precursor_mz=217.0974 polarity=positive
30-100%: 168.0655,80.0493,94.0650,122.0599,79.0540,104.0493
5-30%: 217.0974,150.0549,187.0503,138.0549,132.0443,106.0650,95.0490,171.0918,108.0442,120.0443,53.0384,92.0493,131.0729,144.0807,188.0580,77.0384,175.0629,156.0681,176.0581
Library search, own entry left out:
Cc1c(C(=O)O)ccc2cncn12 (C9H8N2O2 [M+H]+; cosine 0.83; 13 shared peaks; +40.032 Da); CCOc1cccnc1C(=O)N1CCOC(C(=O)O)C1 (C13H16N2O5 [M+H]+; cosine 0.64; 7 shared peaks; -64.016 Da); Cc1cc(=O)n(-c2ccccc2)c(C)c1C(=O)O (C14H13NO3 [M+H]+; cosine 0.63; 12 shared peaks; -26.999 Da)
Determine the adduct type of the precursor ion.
[M+H]+
Which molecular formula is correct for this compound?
C12H12N2O2
Formula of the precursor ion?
C12H13N2O2+
Fragmentation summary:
188.0580 C10H8N2O2+; 187.0503 C10H7N2O2+; 171.0918 C11H11N2+
Predicted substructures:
carboxylic acid, pyridine, imidazole
Identify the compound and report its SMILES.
Cc1c(C(=O)O)ccc2cnc(C3CC3)n12
MS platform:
Orbitrap ID-X
Collision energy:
45% (normalized)
